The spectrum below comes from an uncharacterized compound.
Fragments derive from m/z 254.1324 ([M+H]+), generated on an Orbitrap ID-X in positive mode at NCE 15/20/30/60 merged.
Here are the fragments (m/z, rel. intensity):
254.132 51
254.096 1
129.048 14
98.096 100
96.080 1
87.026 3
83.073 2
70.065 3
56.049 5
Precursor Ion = C12H20N3OS+
Formula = C12H19N3OS
Groups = amide, secondary amine, pyrrolidine, thiazole
Smiles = CCC1(C(=O)Nc2nc(C)c(C)s2)CCCN1
